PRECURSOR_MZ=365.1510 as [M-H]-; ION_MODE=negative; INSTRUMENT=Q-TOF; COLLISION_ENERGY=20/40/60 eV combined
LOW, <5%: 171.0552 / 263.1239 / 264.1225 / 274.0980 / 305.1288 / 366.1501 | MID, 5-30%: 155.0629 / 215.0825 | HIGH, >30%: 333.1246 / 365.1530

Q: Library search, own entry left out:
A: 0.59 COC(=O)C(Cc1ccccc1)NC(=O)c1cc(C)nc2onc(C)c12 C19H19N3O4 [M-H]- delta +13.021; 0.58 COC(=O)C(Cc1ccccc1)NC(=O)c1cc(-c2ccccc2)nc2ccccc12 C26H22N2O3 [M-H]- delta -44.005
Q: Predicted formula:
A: C21H22N2O4
Q: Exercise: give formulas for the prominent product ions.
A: 333.1246 C20H17N2O3-; 215.0825 C12H11N2O2-; 155.0629 C10H7N2-
Q: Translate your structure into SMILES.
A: C1CN(C(C)=O)c2ccc(C(=O)NC(Cc3ccccc3)C(=O)OC)cc21
Q: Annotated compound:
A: methyl (2S)-2-[(1-acetyl-2,3-dihydro-1H-indol-5-yl)formamido]-3-phenylpropanoate
